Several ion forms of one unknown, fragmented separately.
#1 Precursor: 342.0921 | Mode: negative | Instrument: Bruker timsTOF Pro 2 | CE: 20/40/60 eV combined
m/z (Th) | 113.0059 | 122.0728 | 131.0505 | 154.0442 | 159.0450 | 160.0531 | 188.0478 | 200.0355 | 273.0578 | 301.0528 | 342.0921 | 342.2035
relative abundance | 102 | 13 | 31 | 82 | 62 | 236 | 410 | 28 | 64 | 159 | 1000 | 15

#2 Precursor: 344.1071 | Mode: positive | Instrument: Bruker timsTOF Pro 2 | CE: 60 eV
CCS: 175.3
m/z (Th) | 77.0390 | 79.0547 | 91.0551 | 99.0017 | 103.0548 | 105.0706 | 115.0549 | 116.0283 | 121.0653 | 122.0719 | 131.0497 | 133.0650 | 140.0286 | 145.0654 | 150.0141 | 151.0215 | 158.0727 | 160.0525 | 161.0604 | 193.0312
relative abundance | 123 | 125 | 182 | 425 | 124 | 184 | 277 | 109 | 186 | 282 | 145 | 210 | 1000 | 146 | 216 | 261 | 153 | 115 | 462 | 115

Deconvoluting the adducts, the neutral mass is 343.0994 from 342.0921 as [M-H]-, 343.0998 from 344.1071 as [M+H]+.
Which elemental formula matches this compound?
C17H17N3O3S
Key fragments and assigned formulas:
from the [M-H]- precursor, 301.0528 C14H11N3O3S-, 159.0450 C10H7O2-, 154.0442 C6H8N3S-, 131.0505 C9H7O-
Structure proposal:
c1(C)nnc(SCc2cc(=O)oc3c(C)c(O)ccc23)n1CC=C
Title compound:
7-hydroxy-8-methyl-4-({[5-methyl-4-(prop-2-en-1-yl)-4H-1,2,4-triazol-3-yl]sulfanyl}methyl)-2H-chromen-2-one
